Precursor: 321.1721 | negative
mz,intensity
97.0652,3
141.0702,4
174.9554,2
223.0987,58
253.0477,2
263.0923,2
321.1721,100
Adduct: [M-H]-
Neutral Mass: 322.1794
Candidate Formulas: C19H22N4O (0.0 ppm), C11H24ClFN8 (-0.8 ppm), C19H30S2 (+1.5 ppm), C16H28F2O2S (+4.9 ppm); 13 CHNOPSFCl formulas within 5 ppm
Formula: C19H22N4O
Fragments: 223.0987 C13H11N4-
Rdbe: 11
Groups: amide, benzene ring, imidazole, pyrimidine
Smiles: Cc1c(-c2cccc(NC(=O)CC(C)(C)C)c2)nc2ncccn12
Instrument: Orbitrap ID-X, MSn scans merged into one pseudo-MS2
Collision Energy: NCE 20/40/60 merged
